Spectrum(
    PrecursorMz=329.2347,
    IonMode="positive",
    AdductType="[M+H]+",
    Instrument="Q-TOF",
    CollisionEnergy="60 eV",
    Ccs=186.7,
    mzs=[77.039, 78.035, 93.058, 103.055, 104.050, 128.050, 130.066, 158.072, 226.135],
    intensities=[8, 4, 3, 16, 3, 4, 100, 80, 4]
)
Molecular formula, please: C19H28N4O
Best-matching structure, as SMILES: CC(C)C(O)CNCc1cn(C2CCCC2)nc1-c1ccccn1
